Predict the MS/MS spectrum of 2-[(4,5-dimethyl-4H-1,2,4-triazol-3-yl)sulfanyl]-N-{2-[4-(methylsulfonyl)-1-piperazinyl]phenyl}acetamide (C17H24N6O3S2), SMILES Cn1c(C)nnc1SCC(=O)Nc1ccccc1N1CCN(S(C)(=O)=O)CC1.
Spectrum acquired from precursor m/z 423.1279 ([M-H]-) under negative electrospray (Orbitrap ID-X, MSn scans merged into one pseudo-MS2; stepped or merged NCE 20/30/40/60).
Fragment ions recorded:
strong (>30%): 57.9753 78.9730 78.9855 93.9964 128.0281 254.0950
medium (5-30%): 55.0297 61.9703 63.9621 96.0562 114.0127 117.0453 131.0609 140.0281 168.0224 423.1254
